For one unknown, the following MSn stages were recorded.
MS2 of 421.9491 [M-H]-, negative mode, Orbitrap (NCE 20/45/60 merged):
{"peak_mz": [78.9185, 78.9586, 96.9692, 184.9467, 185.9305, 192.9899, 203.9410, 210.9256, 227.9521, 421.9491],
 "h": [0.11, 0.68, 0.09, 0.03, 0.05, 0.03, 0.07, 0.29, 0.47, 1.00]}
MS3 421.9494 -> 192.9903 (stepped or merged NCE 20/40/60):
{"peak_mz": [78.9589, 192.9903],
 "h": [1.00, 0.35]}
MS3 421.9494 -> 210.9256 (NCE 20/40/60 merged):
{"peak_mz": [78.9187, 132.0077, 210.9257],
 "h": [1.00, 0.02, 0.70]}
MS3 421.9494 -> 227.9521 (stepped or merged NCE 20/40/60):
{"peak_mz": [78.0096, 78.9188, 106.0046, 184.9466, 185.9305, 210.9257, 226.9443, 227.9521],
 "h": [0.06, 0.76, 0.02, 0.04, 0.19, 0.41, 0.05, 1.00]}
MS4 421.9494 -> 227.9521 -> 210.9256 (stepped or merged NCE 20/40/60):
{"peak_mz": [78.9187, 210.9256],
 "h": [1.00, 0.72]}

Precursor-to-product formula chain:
C10H10BrN5O7P- -(C5H4BrN5O)-> C5H6O6P-
C10H10BrN5O7P- -(C5H10NO6P)-> C5BrN4O-
C10H10BrN5O7P- -(C5H7O6P)-> C5H3BrN5O- -(H3N)-> C5BrN4O-
{"formula": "C10H11BrN5O7P", "smiles": "c12[nH]c(N)nc(=O)c1nc(Br)n2C1OC2COP(=O)(O)OC2C1O"}
